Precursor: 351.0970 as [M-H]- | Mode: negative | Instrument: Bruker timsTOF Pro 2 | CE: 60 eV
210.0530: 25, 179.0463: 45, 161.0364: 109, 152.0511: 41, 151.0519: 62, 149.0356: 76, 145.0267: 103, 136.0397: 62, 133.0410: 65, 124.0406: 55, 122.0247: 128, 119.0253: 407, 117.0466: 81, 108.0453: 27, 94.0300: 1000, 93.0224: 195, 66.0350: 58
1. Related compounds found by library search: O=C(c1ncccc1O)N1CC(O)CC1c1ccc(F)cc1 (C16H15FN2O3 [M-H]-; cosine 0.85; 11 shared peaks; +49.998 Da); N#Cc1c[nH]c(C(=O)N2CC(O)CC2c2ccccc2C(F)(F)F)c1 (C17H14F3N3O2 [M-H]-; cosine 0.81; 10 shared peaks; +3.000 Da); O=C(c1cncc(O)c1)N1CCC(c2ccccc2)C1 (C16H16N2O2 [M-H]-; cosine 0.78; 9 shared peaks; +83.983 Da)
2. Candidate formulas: C12H18F6N2OS (-0.4 ppm), C17H15F3N2O3 (+2.3 ppm), C18H21ClO5 (-9.9 ppm), C13H11F3N8O (+9.9 ppm); 106 CHNOPSFCl formulas within 10 ppm
3. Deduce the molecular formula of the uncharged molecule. C17H15F3N2O3
4. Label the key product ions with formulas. 149.0356 C7H5N2O2-, 145.0267 C7H4F3-, 136.0397 C7H6NO2-, 133.0410 C7H5N2O-, 122.0247 C6H4NO2-, 119.0253 C6H3N2O-, 94.0300 C5H4NO-, 93.0224 C5H3NO-
5. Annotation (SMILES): O=C(c1ncccc1O)N1CC(O)CC1c1ccc(C(F)(F)F)cc1
6. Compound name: 2-{4-hydroxy-2-[4-(trifluoromethyl)phenyl]pyrrolidine-1-carbonyl}pyridin-3-ol
